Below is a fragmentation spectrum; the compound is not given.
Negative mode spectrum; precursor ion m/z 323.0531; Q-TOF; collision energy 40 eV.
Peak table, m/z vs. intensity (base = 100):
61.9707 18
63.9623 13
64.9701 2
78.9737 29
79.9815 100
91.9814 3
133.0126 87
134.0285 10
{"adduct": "[M-H]-", "neutral_mass": "324.0602", "precursor_ion": "C14H15N2O3S2-", "formula": "C14H16N2O3S2", "groups": "amide, sulfonamide, benzene ring, pyrrolidine, thiophene", "smiles": "NS(=O)(=O)CC1CCN(C(=O)c2cc3ccccc3s2)C1", "name": "[1-(1-benzothiophene-2-carbonyl)pyrrolidin-3-yl]methanesulfonamide"}
